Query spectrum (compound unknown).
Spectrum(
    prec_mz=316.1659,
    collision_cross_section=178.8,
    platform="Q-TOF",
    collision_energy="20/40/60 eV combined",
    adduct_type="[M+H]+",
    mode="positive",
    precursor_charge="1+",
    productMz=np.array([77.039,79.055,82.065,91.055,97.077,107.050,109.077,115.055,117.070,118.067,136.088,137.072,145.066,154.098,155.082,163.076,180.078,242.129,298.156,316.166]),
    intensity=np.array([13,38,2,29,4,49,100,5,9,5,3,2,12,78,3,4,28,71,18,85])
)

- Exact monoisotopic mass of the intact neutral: 315.1583
- State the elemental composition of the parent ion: C17H22N3O3+
- Write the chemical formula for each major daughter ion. 242.129 C14H16N3O+; 154.098 C7H12N3O+; 109.077 C6H9N2+; 91.055 C7H7+; 79.055 C6H7+
- What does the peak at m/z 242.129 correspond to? C14H16N3O+
- Which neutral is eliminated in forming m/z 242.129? C3H6O2
- Can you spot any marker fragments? 91.055 = benzyl/tropylium; 77.039 = phenyl
- Which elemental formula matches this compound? C17H21N3O3
- What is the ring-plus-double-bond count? 9
- Substructure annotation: carboxylic acid; amide; benzene ring; pyrazole
- What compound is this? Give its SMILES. C(C(=O)NC(c1ccccc1)C(C)C(=O)O)n1nc(C)cc1C
